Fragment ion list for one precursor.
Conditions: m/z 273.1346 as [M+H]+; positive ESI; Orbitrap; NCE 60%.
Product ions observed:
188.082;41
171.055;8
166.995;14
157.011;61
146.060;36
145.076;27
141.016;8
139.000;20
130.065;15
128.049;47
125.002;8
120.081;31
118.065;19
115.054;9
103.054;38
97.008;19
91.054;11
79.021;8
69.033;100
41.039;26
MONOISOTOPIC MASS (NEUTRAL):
272.1273
Formula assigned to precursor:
C14H17N4O2+
What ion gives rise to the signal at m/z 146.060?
C9H8NO+
How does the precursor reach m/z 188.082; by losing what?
C4H7NO
Molecular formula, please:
C14H16N4O2
Output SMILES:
O=C(NC(Cc1ccccc1)c1n[nH]c(=O)[nH]1)C1CC1
